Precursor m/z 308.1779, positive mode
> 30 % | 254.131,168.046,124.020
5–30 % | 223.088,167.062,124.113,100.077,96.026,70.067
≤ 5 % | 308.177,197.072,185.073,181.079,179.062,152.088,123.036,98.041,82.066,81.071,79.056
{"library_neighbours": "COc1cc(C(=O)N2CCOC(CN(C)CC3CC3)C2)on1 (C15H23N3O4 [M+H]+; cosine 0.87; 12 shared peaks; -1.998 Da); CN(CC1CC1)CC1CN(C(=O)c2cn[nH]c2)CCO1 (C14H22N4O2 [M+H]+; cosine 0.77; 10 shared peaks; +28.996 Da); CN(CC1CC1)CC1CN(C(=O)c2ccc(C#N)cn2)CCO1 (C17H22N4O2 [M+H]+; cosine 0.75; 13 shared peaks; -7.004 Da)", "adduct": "[M+H]+", "neutral_mass": "307.1696", "formula": "C16H22FN3O2", "fragments": "254.131 C12H17FN3O2+; 168.046 C8H7FNO2+; 124.020 C6H3FNO+", "smiles": "CN(CC1CC1)CC1CN(C(=O)c2ccncc2F)CCO1", "instrument": "Bruker timsTOF Pro 2", "collision_energy": "40 eV", "ccs": "167.6"}
